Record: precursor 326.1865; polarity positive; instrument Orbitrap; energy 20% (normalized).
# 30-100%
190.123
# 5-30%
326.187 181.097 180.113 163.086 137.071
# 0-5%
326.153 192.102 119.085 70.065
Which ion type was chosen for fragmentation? [M+H]+
Elemental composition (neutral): C19H23N3O2
Enter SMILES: CCC(C(=O)NCCn1cnc(C2CC2)cc1=O)c1ccccc1
